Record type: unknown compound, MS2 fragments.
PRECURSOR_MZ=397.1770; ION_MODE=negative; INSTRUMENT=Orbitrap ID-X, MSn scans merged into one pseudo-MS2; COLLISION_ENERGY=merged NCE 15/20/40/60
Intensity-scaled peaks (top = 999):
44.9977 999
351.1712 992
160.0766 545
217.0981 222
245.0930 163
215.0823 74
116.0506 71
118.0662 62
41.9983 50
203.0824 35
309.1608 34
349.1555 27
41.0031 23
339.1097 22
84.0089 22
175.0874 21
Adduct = [M+HCOO]-
Formula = C21H24N2O3
Smiles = CC(=O)N1CCc2cc(C(=O)NCC(O)c3cc(C)cc(C)c3)ccc21
